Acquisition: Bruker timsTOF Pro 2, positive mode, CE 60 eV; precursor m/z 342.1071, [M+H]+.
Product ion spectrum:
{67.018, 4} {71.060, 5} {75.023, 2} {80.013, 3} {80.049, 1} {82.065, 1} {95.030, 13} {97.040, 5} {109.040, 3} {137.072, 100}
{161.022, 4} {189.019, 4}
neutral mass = 341.0987
fragments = 161.022 C7H4F3O+; 97.040 C4H5N2O+; 80.013 C4H2NO+
formula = C15H14F3N3O3
rdbe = 9
groups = amide, benzene ring, pyrazole, trifluoromethyl
smiles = O=C(NCc1cc2n(n1)CCCO2)c1cccc(OC(F)(F)F)c1
